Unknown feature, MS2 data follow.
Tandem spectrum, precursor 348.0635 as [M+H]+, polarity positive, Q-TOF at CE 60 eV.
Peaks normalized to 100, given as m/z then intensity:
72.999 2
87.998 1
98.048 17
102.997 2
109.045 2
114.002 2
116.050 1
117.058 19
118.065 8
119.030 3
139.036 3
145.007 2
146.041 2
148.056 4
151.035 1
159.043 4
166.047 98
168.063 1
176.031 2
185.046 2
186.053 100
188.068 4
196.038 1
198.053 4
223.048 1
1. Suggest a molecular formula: C13H12F3N3O3S
2. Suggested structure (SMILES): Cc1onc(N)c1S(=O)(=O)N1CCc2c1cccc2C(F)(F)F
